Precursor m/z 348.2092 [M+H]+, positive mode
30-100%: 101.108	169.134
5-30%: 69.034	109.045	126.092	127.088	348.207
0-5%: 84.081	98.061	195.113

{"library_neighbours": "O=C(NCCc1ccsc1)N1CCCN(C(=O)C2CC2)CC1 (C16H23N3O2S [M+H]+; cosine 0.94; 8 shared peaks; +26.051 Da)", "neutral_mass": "347.2009", "candidate_formulas": "C14H29F4N3S (+0.3 ppm), C19H26FN3O2 (+2.9 ppm), C12H23F2N9O (+7.4 ppm), C17H25F4N3 (+10.0 ppm); 28 CHNOPSFCl formulas within 10 ppm", "formula": "C19H26FN3O2", "fragments": "169.134 C9H17N2O+; 127.088 C6H11N2O+; 126.092 C7H12NO+; 101.108 C5H13N2+; 69.034 C4H5O+", "smiles": "O=C(C1CC1)N1CCCN(C(=O)NC(C)Cc2ccccc2F)CC1", "name": "4-cyclopropanecarbonyl-N-[1-(2-fluorophenyl)propan-2-yl]-1,4-diazepane-1-carboxamide", "instrument": "Bruker timsTOF Pro 2", "collision_energy": "stepped 20/40/60 eV", "ccs": "174.0"}
